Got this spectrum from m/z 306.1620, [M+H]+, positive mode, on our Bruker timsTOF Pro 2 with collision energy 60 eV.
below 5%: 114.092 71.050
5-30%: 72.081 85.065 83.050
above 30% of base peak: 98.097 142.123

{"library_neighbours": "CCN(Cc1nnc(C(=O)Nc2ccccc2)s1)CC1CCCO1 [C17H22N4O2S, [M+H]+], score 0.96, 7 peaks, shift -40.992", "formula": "C16H20FN3O2", "fragments": "142.123 C8H16NO+; 114.092 C6H12NO+; 98.097 C6H12N+; 85.065 C5H9O+; 83.050 C5H7O+; 72.081 C4H10N+", "groups": "tertiary amine, benzene ring, aryl fluoride", "smiles": "CCN(Cc1nc(-c2ccccc2F)no1)CC1CCCO1"}
